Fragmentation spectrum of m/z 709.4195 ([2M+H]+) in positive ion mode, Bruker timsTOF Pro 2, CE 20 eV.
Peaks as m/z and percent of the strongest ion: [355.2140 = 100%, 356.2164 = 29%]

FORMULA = C20H26N4O2
FRAGMENTS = 355.2140 C20H27N4O2+
